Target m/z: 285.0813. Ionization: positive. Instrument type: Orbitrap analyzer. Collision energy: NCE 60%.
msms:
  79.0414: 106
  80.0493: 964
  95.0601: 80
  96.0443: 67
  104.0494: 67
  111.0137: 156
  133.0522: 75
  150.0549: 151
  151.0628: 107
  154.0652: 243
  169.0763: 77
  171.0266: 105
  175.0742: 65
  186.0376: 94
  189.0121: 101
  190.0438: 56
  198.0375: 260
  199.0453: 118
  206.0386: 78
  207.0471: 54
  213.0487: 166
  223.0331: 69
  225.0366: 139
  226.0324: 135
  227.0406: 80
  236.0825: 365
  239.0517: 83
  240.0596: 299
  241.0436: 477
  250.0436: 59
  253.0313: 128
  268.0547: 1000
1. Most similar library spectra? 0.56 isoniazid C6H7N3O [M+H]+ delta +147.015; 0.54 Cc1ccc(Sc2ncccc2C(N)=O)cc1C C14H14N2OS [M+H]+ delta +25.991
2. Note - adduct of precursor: [M+H]+
3. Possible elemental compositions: C9H16O10 (-1.1 ppm), C11H19ClFO3P (-1.5 ppm), C14H12N4OS (+3.0 ppm), C13H17ClN2OS (-3.5 ppm); 20 CHNOPSFCl formulas within 5 ppm
4. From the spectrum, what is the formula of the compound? C14H12N4OS
5. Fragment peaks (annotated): 268.0547 C14H10N3OS+, 253.0313 C13H7N3OS+, 240.0596 C13H10N3S+, 239.0517 C13H9N3S+, 189.0121 C9H5N2OS+, 111.0137 C5H5NS+, 80.0493 C5H6N+, 79.0414 C5H5N+
6. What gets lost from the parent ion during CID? H3N (ammonia) to 268.0547
7. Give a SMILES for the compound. Cc1ccc2[nH]c(N)nc(=O)c2c1Sc1ccncc1
8. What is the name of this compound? Nolatrexed
